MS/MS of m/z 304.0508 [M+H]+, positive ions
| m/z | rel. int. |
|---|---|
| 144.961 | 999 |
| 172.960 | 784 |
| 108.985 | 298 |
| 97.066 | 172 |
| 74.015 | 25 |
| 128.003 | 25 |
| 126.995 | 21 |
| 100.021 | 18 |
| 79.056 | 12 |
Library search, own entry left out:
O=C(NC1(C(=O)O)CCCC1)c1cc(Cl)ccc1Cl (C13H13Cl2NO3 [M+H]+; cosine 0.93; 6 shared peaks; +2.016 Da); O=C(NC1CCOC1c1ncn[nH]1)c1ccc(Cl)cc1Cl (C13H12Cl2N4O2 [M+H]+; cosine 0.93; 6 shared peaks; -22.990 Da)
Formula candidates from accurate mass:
C9H10FN5O4S (-0.8 ppm), C9H16ClFNO5P (-1.1 ppm), C13H15Cl2NO3 (+2.1 ppm), C8H13F3N3O2PS (+5.6 ppm), C12H12ClF2N3S (+8.8 ppm); 58 CHNOPSFCl formulas within 10 ppm
What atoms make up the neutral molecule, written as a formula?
C13H15Cl2NO3
What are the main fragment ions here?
144.961 C6H3Cl2+; 108.985 C6H2Cl+; 97.066 C6H9O+
Predicted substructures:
amide; alcohol; benzene ring; aryl chloride
Which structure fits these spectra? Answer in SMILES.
c1(Cl)ccc(Cl)c(C(=O)NCC2(O)CCOC2C)c1
Which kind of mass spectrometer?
Bruker timsTOF Pro 2
CE:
60 eV
Collision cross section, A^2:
164.5
